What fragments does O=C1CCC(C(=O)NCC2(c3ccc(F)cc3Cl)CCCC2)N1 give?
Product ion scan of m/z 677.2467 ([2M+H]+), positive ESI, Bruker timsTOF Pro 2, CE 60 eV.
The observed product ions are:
81.0704 4
84.0452 64
98.0975 6
129.0660 16
143.0063 100
211.0685 32
